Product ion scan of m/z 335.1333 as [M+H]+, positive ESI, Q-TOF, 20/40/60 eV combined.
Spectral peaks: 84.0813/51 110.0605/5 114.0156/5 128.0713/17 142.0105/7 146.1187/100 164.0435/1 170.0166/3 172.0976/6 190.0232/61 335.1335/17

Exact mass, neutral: 334.1253
Deduce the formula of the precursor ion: C13H18F3N4O3+
Is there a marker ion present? 84.0813 = tetrahydropyridinium (piperidine type)
Formula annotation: C13H17F3N4O3
Connectivity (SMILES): O=C(Nc1ccc(C(F)(F)F)nn1)N1CCCC(OCCO)C1
Can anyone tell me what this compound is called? 3-(2-hydroxyethoxy)-N-[6-(trifluoromethyl)pyridazin-3-yl]piperidine-1-carboxamide
